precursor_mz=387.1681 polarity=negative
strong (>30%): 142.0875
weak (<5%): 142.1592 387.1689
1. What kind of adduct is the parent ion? [M-H]-
2. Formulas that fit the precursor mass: C19H24N4O5 (+1.8 ppm), C15H20N10O3 (+8.7 ppm), C16H26ClFN6O2 (-9.3 ppm); 101 CHNOPSFCl formulas within 10 ppm
3. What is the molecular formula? C19H24N4O5
4. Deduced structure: COc1ccccc1-c1noc(C(C)NC(=O)N2CCC(C(=O)O)C(C)C2)n1
5. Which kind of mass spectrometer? Bruker timsTOF Pro 2
6. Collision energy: 20 eV
7. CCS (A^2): 197.4
